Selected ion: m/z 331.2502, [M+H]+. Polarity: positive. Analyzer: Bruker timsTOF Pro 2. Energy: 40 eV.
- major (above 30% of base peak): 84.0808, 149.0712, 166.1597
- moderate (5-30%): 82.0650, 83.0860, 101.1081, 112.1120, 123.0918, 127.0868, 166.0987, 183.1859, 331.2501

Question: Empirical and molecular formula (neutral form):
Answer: C19H30N4O
Question: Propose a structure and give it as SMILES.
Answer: Cc1ccc(NC(=O)NC2CCN(C3CCCCC3)CC2)c(C)n1
